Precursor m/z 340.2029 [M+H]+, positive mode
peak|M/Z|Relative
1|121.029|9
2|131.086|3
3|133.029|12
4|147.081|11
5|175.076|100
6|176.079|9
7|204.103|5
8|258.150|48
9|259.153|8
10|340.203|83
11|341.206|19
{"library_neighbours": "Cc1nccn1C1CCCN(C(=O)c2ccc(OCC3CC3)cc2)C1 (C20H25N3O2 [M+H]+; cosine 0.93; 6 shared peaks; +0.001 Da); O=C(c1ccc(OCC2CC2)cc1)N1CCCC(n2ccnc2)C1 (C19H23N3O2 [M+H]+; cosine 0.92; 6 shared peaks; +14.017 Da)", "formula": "C20H25N3O2", "smiles": "Cc1nccn1C1CCCN(C(=O)c2ccccc2OCC2CC2)C1", "instrument": "Bruker timsTOF Pro 2", "collision_energy": "20 eV", "ccs": "183.7"}
